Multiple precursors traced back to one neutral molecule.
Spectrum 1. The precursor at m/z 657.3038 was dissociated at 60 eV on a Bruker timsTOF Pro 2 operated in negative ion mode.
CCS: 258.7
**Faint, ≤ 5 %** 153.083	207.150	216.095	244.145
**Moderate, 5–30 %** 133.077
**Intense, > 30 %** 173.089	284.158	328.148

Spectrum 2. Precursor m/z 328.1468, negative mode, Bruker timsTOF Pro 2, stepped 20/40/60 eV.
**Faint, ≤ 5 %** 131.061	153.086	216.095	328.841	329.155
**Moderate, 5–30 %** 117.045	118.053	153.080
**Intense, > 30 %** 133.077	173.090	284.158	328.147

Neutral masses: 329.1555 from 657.3038 as [2M-H]-; 329.1541 from 328.1468 as [M-H]-.
{"formula": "C15H21F2N3O3", "fragments": "from the [M-H]- precursor, 284.158 C14H20F2N3O-, 173.090 C8H11F2N2-, 133.077 C8H9N2-", "smiles": "n1c(C(=O)N2CCCC(C(=O)O)C2)c(C(F)F)cn1CC(C)C"}
